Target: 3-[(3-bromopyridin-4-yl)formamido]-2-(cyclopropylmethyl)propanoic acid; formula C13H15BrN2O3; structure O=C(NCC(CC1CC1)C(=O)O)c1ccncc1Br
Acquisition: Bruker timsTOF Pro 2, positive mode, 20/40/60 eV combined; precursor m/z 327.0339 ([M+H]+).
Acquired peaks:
strong (>30%): 156.9529 [C5H4BrN+] 212.9666 [C7H6BrN2O+] 327.0344 [C13H16BrN2O3+]
medium (5-30%): 79.0419 [C5H5N+] 184.9475 [C6H4BrNO+]
weak (<5%): 78.0341 [C5H4N+] 171.0813 183.9403 [C6H3BrNO+]
Ion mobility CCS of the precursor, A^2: 172.1
